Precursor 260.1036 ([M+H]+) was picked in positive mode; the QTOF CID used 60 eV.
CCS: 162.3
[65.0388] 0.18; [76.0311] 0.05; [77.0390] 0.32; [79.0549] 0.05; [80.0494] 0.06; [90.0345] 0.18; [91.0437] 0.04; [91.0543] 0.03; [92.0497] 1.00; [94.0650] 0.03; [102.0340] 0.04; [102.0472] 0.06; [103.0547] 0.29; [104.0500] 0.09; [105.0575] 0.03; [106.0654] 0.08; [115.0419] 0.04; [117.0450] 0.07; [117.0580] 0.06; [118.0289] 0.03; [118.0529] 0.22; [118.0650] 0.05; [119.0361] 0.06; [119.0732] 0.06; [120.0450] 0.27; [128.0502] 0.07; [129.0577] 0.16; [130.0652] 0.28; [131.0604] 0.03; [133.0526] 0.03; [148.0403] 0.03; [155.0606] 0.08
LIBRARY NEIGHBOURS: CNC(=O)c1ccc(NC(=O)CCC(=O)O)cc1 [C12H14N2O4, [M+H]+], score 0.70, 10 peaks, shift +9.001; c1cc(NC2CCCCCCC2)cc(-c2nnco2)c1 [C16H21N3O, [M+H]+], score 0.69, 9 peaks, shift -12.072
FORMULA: C13H13N3O3
DIAGNOSTIC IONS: 77.0390 = phenyl
GROUPS: amide, alcohol, benzene ring
SMILES: c1(-c2nnc(C)o2)cccc(NC(=O)C2(O)CC2)c1
